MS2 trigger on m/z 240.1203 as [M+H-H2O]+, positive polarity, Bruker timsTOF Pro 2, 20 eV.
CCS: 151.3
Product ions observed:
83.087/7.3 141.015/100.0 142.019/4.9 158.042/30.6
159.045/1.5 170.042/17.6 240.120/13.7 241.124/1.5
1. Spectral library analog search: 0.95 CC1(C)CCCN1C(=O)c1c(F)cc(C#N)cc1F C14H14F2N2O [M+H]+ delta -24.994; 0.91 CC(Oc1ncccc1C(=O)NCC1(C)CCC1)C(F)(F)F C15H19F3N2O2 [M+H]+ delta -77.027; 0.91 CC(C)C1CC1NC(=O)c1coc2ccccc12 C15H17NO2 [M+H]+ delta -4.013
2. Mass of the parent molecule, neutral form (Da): 257.1227
3. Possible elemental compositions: C6H17F2N7S (+0.7 ppm), C13H17F2NO2 (+3.3 ppm), C13H20FNOS (-5.3 ppm), C7H20ClN5O3 (-7.3 ppm), C6H14F3N7O (+9.3 ppm); 12 CHNOPSFCl formulas within 10 ppm
4. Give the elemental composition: C13H17F2NO2
5. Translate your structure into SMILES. OC(C)(CNC(=O)c1ccc(F)c(F)c1)C(C)C
